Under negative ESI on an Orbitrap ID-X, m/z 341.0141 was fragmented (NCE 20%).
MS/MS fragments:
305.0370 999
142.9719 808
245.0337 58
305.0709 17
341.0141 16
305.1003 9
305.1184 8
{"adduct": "[M+Cl]-", "neutral_losses": "ClH (hydrogen chloride) to 305.0370", "formula": "C12H11ClN6S", "smiles": "Clc1ccc(SCCNc2ccc3nnnn3n2)cc1"}
